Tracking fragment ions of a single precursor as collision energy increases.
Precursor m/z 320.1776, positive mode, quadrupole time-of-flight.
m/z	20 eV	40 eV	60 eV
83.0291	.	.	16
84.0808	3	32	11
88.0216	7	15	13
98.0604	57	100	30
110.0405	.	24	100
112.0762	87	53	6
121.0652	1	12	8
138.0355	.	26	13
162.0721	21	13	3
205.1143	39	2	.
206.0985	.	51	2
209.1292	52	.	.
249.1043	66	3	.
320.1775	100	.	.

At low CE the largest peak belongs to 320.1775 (C17H23FN3O2+); by high CE, 110.0405 (C6H5FN+) is largest.
What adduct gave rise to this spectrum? [M+H]+. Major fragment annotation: 249.1043 C13H14FN2O2+, 209.1292 C11H17N2O2+, 206.0985 C12H13FNO+, 205.1143 C12H14FN2+, 162.0721 C10H9FN+, 138.0355 C7H5FNO+, 112.0762 C6H10NO+, 110.0405 C6H5FN+. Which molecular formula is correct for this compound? C17H22FN3O2. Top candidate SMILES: O=C(Nc1ccc(F)cc1)C1CCN(C(=O)N2CCCC2)CC1.
